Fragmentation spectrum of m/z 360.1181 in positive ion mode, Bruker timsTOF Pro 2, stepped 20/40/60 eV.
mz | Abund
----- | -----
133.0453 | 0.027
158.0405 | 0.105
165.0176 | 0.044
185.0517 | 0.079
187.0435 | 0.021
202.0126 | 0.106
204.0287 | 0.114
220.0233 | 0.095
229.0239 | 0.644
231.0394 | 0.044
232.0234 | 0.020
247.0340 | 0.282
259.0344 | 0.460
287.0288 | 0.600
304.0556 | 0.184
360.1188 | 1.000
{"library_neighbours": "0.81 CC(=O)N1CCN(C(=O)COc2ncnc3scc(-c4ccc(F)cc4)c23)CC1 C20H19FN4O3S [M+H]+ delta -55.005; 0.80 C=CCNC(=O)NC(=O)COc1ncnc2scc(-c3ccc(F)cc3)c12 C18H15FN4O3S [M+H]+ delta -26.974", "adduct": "[M+H]+", "formula": "C18H18FN3O2S", "fragments": "304.0556 C14H11FN3O2S+; 287.0288 C14H8FN2O2S+; 259.0344 C13H8FN2OS+; 247.0340 C12H8FN2OS+; 231.0394 C12H8FN2S+; 229.0239 C12H6FN2S+", "neutral_losses": "C4H8 (butene) to 304.0556", "smiles": "CC(C)(C)NC(=O)COc1ncnc2scc(-c3ccc(F)cc3)c12", "name": "N-tert-butyl-2-{[5-(4-fluorophenyl)thieno[2,3-d]pyrimidin-4-yl]oxy}acetamide"}
